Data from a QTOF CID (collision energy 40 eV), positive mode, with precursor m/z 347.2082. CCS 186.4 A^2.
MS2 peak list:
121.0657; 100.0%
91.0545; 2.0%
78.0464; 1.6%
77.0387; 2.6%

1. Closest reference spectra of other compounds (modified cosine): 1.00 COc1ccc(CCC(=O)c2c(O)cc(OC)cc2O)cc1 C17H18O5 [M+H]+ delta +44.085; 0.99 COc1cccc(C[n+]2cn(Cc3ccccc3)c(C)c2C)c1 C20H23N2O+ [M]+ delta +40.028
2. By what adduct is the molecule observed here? [M+H]+
3. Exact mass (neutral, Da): 346.2005
4. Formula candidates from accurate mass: C18H26N4O3 (+1.3 ppm), C13H29F3N4OS (-1.4 ppm), C17H30O7 (+5.1 ppm), C11H23FN10O2 (+5.7 ppm); 28 CHNOPSFCl formulas within 10 ppm
5. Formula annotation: C18H26N4O3
6. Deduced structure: COc1ccc(CN(C)C(=O)NCCCc2nc(C(C)C)no2)cc1
